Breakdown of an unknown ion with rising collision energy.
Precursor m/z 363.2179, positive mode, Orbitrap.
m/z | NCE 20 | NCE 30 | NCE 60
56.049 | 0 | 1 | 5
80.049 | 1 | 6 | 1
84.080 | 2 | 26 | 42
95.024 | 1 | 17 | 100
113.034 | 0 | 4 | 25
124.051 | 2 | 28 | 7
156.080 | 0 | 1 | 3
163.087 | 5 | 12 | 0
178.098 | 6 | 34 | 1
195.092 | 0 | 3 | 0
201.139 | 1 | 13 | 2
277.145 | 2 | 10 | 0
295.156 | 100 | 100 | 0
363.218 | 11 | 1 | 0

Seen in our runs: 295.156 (C17H19N4O+) tops the low-energy scan, 95.024 (C4H3N2O+) tops the high-energy scan.
ADDUCT: [M+H]+
FRAGMENTS: 295.156 C17H19N4O+, 277.145 C17H17N4+, 201.139 C13H17N2+, 178.098 C9H12N3O+, 163.087 C9H11N2O+, 124.051 C5H6N3O+, 95.024 C4H3N2O+, 84.080 C5H10N+
FORMULA: C22H26N4O
SMILES: O=C(c1ccnn1C1CCCC1)N1CCC(c2c[nH]c3ccccc23)CC1
